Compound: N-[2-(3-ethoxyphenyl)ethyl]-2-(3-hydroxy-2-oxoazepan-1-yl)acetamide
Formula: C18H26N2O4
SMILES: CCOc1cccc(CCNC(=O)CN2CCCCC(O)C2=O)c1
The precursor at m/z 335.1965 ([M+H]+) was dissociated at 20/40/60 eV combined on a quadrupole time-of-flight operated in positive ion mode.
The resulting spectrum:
Ion m/z|Rel. Int.|Annotation
170.0821|100|C8H12NO3+
114.0918|56|C6H12NO+
142.0868|47|C7H12NO2+
85.0656|8|C5H9O+
70.0662|5|C4H8N+
